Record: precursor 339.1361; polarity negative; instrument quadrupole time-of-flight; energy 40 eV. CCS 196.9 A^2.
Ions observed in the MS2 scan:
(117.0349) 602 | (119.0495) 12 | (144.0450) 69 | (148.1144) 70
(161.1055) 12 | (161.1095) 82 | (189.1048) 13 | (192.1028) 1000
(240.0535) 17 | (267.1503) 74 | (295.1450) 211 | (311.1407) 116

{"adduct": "[M-H]-", "neutral_losses": "CO (carbon monoxide) to 311.1407, CO2 (carbon dioxide) to 295.1450", "formula": "C19H20N2O4", "smiles": "O=C(O)C1CC2CCCCC2N1C(=O)c1coc(-c2ccccc2)n1"}
